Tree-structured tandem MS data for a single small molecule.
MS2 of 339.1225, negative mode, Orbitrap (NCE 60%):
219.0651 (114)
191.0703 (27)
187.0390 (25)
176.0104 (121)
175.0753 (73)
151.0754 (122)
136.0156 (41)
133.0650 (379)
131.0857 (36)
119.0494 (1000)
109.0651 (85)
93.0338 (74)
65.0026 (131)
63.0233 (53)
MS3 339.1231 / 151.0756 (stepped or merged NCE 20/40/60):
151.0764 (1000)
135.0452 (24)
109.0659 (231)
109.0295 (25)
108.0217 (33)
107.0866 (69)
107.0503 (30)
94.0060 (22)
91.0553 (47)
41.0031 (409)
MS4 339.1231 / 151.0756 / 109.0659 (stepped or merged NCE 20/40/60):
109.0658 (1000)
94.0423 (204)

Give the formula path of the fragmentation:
C20H19O5-, minus C11H8O3 gives C9H11O2-, minus C2H2O gives C7H9O-
1. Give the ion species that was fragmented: [M-H]-
2. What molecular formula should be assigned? C20H20O5
3. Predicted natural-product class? Shikimates and Phenylpropanoids; Flavonoids; Flavanones
4. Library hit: 8-Prenylnaringenin
5. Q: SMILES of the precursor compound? CC(C)=CCc1c(O)cc(O)c2c1OC(c1ccc(O)cc1)CC2=O
6. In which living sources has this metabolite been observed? Humulus lupulus, Sophora tomentosa, Sophora flavescens and 17 more
